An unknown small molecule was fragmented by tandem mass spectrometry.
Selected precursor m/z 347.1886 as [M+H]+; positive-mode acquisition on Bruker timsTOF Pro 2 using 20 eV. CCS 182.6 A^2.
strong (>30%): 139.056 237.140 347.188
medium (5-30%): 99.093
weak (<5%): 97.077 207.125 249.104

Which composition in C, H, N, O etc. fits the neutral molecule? C18H23FN4O2
Present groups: methoxy; tertiary amine; benzene ring; piperazine; aryl fluoride
Translate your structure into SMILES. COc1ccc(CN2CCN(Cc3nnc(C4CC4)o3)CC2)cc1F
